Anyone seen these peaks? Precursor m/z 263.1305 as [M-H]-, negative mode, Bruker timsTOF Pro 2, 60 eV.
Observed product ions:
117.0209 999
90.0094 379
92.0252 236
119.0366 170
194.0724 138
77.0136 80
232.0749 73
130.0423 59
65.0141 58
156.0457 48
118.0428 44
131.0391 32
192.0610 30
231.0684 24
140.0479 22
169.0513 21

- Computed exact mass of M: 264.1375
- Molecular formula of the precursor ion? C16H15N4-
- What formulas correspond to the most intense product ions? 117.0209 C5HN4-; 92.0252 C4H2N3-; 90.0094 C4N3-
- Composition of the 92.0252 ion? C4H2N3-
- Which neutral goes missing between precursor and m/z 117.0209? C11H14
- Elemental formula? C16H16N4
- IHD? 11
- Key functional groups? aniline nitrogen, nitrile, benzene ring
- Molecule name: rac-5-{[(1R,3S)-2,2-dimethyl-3-phenylcyclopropyl]amino}pyrazine-2-carbonitrile
- What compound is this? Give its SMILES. CC1(C)C(Nc2cnc(C#N)cn2)C1c1ccccc1
